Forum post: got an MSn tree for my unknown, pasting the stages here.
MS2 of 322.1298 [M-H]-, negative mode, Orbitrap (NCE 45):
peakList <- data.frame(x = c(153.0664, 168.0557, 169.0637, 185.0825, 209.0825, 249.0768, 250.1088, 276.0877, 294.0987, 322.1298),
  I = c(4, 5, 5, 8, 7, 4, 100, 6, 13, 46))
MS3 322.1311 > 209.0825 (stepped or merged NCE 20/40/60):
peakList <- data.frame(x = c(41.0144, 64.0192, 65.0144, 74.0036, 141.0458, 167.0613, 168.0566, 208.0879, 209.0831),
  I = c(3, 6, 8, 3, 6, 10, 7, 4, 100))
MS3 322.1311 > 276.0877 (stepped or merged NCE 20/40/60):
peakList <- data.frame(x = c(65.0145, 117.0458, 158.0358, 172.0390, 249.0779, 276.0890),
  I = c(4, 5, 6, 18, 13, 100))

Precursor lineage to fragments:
C17H16N5O2- -(C2H6O)-> C15H10N5O-
FORMULA: C17H17N5O2
SMILES: CCOC(=O)c1cnn(-c2cc(Nc3ccccc3)ncn2)c1C
